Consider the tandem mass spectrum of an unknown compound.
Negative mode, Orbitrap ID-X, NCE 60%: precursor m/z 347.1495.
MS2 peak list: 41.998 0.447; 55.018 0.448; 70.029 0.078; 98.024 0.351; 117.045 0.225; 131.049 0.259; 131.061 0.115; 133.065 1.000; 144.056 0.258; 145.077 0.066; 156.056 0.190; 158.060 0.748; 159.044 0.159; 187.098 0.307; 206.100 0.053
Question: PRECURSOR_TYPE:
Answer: [M-H]-
Question: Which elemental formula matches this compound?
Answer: C20H20N4O2
Question: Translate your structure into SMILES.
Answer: Cn1cc(-c2ncccc2CNC(=O)CCC(=O)c2ccccc2)cn1
